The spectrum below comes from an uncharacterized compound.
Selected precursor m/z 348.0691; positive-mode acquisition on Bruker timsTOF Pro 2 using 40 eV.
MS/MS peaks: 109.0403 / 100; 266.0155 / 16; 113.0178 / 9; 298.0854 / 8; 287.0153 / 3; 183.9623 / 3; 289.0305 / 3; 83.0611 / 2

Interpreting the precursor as [M+H]+ gives M = 348.0691 - 1.0073, i.e. 347.0618 Da.
We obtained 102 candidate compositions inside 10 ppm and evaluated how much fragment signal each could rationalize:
C13H13N7OS2 -1.4 ppm, 100%
C12H17N3O5S2 +2.5 ppm, 100%
C15H14ClN5OS +3.1 ppm, 100%
Fragments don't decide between C15H14ClN5OS and C13H13N7OS2 here. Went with C15H14ClN5OS (+3.1 ppm, RDBE 11).
Sub-formulas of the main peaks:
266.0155 C11H9ClN3OS+, loss of C4H6N2
109.0403 C5H5N2O+, loss of C10H10ClN3S
Answer: C15H14ClN5OS, Cn1ccnc1Sc1ccc(Cl)cc1NC(=O)c1ccnn1C
